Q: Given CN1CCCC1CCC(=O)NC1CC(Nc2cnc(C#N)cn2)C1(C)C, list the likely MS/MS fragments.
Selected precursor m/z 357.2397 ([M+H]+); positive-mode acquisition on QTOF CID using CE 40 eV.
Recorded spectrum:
strong (>30%): 140.1077 [C8H14NO+]
medium (5-30%): 81.0706 [C6H9+] 201.1145 [C11H13N4+] 357.2404 [C19H29N6O+]
weak (<5%): 79.0550 [C6H7+] 97.0889 [C6H11N+] 121.0516 [C5H5N4+] 122.0976 [C8H12N+]
